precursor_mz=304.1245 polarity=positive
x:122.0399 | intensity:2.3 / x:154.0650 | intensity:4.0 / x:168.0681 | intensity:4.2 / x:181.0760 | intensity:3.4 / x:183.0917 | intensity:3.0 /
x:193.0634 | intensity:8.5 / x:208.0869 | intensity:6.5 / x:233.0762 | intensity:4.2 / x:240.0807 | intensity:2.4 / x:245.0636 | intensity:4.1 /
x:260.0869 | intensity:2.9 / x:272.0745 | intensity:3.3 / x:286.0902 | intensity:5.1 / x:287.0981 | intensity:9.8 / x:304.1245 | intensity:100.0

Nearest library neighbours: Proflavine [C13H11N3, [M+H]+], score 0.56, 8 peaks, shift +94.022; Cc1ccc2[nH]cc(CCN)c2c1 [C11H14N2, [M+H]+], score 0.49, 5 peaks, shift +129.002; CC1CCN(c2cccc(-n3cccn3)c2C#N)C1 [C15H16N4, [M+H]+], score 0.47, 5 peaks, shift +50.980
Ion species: [M+H]+
Formula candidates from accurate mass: C19H14FN3 (+0.2 ppm), C11H15F6N3 (+0.7 ppm), C8H19F2N5O3S (-1.5 ppm), C11H18FN5O2S (+2.3 ppm), C10H23ClFN3O2S (-3.7 ppm); 17 CHNOPSFCl formulas within 5 ppm
Give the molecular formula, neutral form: C19H14FN3
Which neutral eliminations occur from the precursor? H3N (ammonia) to 287.0981
Deduced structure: c1cc(-c2cc(-c3ccc(F)cc3)nc(N)c2C#N)ccc1C
Instrument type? Orbitrap ID-X, MSn scans merged into one pseudo-MS2
Collision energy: merged NCE 20/40/60
